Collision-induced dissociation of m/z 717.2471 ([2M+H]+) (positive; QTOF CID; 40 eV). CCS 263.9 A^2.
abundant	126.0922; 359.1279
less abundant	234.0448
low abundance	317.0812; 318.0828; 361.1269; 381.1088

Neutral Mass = 358.1197
Fragments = 126.0922 C7H12NO+
Formula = C18H19ClN4O2
Rdbe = 11
Groups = amide; lactam; benzene ring; pyrimidine; aryl chloride
Smiles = CC(C)N1CC(NC(=O)c2ccnc(-c3ccc(Cl)cc3)n2)CC1=O
Name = 2-(4-chlorophenyl)-N-[5-oxo-1-(propan-2-yl)pyrrolidin-3-yl]pyrimidine-4-carboxamide
